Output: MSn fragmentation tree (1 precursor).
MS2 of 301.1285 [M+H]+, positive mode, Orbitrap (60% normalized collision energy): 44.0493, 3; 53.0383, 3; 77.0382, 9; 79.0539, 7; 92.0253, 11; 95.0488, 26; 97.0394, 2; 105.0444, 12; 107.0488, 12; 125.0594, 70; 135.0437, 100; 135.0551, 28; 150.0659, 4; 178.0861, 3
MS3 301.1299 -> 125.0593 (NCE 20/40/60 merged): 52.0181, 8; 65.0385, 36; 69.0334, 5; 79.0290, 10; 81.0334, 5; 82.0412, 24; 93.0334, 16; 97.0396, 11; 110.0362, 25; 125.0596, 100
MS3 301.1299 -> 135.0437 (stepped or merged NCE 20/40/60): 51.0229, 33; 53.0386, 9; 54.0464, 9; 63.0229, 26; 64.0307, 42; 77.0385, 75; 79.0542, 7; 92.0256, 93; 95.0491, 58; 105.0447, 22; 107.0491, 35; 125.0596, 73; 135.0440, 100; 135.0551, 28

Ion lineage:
C15H17N4O3+ -(C7H10N4O)-> C8H7O2+
1. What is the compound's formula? C15H16N4O3
2. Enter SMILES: COc1cccc(C(=O)NCCNC(=O)c2cnccn2)c1
3. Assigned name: N-(2-{[(3-methoxyphenyl)carbonyl]amino}ethyl)pyrazine-2-carboxamide
